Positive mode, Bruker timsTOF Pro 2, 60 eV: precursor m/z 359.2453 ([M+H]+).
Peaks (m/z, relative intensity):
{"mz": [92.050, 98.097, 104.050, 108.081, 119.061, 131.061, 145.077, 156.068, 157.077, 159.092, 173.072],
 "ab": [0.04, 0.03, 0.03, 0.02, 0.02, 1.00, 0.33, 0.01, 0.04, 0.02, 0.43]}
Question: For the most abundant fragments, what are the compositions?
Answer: 173.072 C10H9N2O+; 157.077 C10H9N2+; 145.077 C9H9N2+; 131.061 C8H7N2+; 92.050 C6H6N+
Question: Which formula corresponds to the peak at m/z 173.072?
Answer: C10H9N2O+
Question: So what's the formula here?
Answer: C20H30N4O2
Question: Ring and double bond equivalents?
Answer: 8
Question: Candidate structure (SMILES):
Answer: CC(C)(CNC(=O)CCc1nc2ccccc2[nH]1)N1CC(C)OC(C)C1
